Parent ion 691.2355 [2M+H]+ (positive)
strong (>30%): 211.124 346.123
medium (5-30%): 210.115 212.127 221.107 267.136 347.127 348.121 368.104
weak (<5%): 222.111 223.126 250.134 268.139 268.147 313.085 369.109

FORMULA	C17H19N3O3S
FRAGMENTS	250.134 C16H16N3+, 221.107 C15H13N2+, 211.124 C14H15N2+
NAME	N-(9-ethyl-9H-carbazol-3-yl)-2-methanesulfonamidoacetamide
SMILES	CCn1c2ccccc2c2cc(NC(=O)CNS(C)(=O)=O)ccc21
INSTRUMENT	Bruker timsTOF Pro 2
COLLISION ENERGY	40 eV
CCS	248.3
